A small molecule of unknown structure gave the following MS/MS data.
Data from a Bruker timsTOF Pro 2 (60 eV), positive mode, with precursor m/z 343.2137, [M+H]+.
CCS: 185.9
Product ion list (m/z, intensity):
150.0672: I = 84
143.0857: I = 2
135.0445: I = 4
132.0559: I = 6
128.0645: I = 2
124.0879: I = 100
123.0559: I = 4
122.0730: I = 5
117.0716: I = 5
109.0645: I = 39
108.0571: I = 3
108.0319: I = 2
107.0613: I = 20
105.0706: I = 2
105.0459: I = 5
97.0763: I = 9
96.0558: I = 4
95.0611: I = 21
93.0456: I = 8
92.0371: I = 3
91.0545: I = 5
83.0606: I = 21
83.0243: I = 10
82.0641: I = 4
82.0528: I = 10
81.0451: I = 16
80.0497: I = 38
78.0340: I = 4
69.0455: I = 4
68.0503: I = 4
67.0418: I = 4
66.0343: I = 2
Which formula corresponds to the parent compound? C19H26N4O2
Calculate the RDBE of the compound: 9
Exam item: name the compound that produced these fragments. 3-[3-(2-methoxyethyl)-1-methyl-1H-pyrazol-5-yl]-1-[(2-methyl-2,3-dihydro-1H-inden-2-yl)methyl]urea
Structure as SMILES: c1cccc2c1CC(C)(CNC(=O)Nc1cc(CCOC)nn1C)C2
